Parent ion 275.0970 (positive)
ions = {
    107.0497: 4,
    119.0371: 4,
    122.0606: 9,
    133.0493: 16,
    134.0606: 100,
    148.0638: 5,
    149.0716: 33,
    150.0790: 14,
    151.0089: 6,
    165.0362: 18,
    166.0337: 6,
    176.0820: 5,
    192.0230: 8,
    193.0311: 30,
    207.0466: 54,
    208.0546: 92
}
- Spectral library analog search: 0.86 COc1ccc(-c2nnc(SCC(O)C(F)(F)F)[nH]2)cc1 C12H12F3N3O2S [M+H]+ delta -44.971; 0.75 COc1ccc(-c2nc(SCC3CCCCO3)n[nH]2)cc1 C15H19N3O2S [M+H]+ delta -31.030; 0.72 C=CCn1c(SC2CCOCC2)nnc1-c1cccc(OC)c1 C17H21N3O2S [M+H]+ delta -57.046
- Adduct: [M+H]+
- What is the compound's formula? C13H14N4OS
- Major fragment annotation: 208.0546 C9H10N3OS+; 207.0466 C9H9N3OS+; 193.0311 C8H7N3OS+
- List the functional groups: methoxy; nitrile; thioether; benzene ring
- Output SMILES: COc1ccc(-c2nnc(SCCCC#N)[nH]2)cc1
- Name: 4-{[5-(4-methoxyphenyl)-4H-1,2,4-triazol-3-yl]sulfanyl}butanenitrile
- Instrument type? Bruker timsTOF Pro 2
- Collision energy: 40 eV
